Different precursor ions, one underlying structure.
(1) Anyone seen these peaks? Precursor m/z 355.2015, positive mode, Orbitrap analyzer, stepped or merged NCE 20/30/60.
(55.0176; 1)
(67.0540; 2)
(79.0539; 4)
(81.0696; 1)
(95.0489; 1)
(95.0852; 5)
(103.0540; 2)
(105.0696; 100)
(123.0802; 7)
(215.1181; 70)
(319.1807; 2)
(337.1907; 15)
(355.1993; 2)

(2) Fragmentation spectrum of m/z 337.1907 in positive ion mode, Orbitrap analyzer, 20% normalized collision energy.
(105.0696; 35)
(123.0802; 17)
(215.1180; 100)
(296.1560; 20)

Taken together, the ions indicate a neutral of 354.1942 from 355.2015 as [M+H]+, 354.1940 from 337.1907 as [M+H-H2O]+.
Molecular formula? C21H26N2O3
Q: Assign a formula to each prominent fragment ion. from the [M+H]+ precursor, 337.1907 C21H25N2O2+, 215.1181 C13H15N2O+, 123.0802 C8H11O+, 105.0696 C8H9+, 95.0852 C7H11+
What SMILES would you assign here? Cc1ccc(Cn2cccc(NC(=O)CC3(O)CCCCC3)c2=O)cc1
